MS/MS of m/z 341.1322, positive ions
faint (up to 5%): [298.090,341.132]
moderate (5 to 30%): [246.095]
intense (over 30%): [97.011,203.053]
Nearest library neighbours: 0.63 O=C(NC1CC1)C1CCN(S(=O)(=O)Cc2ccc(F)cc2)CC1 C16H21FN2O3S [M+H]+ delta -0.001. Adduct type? [M+H]+. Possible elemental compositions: C27H16 (-0.8 ppm), C19H20N2O2S (+1.1 ppm), C17H25O3PS (-3.8 ppm), C24H17FO (-4.2 ppm); 33 CHNOPSFCl formulas within 5 ppm. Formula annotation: C19H20N2O2S. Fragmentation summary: 246.095 C14H16NOS+; 203.053 C12H11OS+; 97.011 C5H5S+. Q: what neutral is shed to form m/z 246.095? C5H5NO. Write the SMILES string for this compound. c1ccc(OCCNCc2ccc(OCc3cccs3)cc2)nc1. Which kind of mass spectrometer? Orbitrap ID-X. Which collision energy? NCE 15%.
